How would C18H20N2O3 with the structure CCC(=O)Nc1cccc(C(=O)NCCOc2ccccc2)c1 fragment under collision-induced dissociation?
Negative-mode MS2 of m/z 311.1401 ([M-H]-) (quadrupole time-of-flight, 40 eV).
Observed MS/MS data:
92.052 2
93.035 100
117.047 3
131.062 12
147.069 5
161.073 25
173.073 26
187.088 53
217.099 49
